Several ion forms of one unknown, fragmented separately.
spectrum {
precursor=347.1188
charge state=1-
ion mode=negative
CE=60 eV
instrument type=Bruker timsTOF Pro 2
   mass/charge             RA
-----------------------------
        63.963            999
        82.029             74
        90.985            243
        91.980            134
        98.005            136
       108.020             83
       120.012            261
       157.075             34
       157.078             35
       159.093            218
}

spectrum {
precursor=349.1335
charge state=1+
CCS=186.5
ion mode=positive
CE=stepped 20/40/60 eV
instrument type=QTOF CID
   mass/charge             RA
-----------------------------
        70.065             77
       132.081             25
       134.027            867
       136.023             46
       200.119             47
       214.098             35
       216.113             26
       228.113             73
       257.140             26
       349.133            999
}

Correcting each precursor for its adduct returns 348.1261 from 347.1188 as [M-H]-, 348.1262 from 349.1335 as [M+H]+.
Formula	C16H20N4O3S
Fragments	from the [M+H]+ precursor, 228.113 C13H14N3O+, 214.098 C12H12N3O+, 200.119 C12H14N3+, 134.027 C4H8NO2S+, 70.065 C4H8N+
Smiles	Cc1ccc(-n2cc(NC(=O)CN3CCCS3(=O)=O)cn2)c(C)c1
